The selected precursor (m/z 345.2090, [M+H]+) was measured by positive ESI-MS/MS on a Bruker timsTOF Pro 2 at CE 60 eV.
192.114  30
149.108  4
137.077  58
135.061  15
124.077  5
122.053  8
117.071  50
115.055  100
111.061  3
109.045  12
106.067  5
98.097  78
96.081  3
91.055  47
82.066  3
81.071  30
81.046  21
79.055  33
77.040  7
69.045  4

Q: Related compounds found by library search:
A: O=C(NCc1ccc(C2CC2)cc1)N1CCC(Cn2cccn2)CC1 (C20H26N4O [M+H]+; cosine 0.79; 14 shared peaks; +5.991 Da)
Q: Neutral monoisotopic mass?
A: 344.2012
Q: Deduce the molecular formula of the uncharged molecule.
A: C19H25FN4O
Q: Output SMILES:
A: Cc1ccc(C(C)NC(=O)N2CCC(Cn3cccn3)CC2)cc1F
